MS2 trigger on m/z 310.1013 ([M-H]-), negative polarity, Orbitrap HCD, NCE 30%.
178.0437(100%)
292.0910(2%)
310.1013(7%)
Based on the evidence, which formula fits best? C17H17N3OS. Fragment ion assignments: 178.0437 C8H8N3S-. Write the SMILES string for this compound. Cc1sc(-c2ccn[nH]2)cc1NC(=O)CCc1ccccc1. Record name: N-[2-METHYL-5-(1H-PYRAZOL-5-YL)THIOPHEN-3-YL]-3-PHENYLPROPANAMIDE.
